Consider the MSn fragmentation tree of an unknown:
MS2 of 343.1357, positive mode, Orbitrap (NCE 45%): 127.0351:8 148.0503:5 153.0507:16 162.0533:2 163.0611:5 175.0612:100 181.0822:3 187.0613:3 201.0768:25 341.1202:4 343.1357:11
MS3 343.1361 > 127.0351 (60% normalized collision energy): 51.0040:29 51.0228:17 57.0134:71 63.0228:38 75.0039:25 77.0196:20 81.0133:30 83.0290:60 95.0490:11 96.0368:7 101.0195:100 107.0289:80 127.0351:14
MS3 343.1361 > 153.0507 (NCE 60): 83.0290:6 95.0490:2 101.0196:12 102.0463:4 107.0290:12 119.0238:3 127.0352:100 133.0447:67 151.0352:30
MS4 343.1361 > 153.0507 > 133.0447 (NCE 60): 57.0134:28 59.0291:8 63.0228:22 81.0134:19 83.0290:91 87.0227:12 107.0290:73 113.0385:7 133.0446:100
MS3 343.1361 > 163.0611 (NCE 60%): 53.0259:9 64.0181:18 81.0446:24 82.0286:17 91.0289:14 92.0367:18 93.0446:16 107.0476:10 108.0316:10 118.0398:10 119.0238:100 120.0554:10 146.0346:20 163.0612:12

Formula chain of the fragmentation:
C18H17F2N4O+ -(C11H12N4O)-> C7H5F2+
C18H17F2N4O+ -(C9H10N4O)-> C9H7F2+ -(FH)-> C9H6F+
C18H17F2N4O+ -(C11H10F2)-> C7H7N4O+
Q: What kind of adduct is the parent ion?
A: [M+H]+
Q: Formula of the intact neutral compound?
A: C18H16F2N4O
Q: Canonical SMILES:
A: O=c1[nH]cnc2c(N3CCC(c4ccc(F)c(F)c4)CC3)nccc12
